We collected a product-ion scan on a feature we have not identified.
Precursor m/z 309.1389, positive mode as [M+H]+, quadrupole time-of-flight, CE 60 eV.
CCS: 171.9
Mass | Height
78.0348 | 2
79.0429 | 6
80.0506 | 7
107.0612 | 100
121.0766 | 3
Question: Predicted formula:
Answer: C14H20N4O2S
Question: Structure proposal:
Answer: CCN(c1cccnc1)S(=O)(=O)c1c(C)nn(CC)c1C
